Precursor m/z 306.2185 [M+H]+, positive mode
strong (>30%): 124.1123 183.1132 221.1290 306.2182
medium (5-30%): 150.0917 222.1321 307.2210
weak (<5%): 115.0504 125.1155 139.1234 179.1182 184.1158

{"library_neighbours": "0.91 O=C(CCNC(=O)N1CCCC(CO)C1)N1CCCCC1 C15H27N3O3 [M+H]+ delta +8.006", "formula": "C17H27N3O2", "precursor_ion": "C17H28N3O2+", "smiles": "O=C(CCNC(=O)N1CC2CC=CCC2C1)NC1CCCC1", "instrument": "Bruker timsTOF Pro 2", "collision_energy": "20 eV", "ccs": "183.1"}
